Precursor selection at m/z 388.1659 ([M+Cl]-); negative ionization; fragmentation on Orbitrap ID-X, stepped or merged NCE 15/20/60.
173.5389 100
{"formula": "C18H23N7O"}
